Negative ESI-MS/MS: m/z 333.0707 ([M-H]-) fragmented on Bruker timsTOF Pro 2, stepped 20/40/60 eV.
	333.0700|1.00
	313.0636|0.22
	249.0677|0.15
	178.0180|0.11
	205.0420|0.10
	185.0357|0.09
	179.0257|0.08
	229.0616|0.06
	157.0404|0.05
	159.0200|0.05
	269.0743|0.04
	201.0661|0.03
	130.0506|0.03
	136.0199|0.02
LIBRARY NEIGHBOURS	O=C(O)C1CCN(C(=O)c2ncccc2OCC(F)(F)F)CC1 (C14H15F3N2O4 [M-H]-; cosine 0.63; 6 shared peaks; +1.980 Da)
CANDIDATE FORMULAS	C11H22Cl2FN2O2P (-0.1 ppm), C13H13F3N2O5 (+1.0 ppm), C11H21ClFO6P (+9.4 ppm); 100 CHNOPSFCl formulas within 10 ppm
FORMULA	C13H13F3N2O5
NEUTRAL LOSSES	FH (hydrogen fluoride) to 313.0636
SMILES	C(=O)(O)C1CN(C(=O)c2ncccc2OCC(F)(F)F)CCO1
